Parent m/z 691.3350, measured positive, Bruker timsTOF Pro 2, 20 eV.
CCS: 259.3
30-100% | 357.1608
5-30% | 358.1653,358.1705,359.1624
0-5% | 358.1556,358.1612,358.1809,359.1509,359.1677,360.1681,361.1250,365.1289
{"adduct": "[2M+Na]+", "formula": "C18H26N2O2S", "fragments": "357.1608 C18H26N2NaO2S+", "rdbe": "7"}
